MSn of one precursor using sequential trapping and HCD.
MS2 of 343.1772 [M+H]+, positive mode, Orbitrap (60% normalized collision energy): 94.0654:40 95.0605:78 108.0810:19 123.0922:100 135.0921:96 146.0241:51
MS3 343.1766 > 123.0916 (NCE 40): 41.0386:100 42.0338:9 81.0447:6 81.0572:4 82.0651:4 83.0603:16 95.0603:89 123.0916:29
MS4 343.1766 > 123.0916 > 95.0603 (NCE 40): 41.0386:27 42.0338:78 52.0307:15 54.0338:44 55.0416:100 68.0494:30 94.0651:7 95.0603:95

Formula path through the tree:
C18H23N4O3+ -(C11H12N2O3)-> C7H11N2+ -(C2H4)-> C5H7N2+
FORMULA	C18H22N4O3
SMILES	CCOC(=O)c1ccc(NC(=O)N2CCC(c3cnn(C)c3)C2)cc1
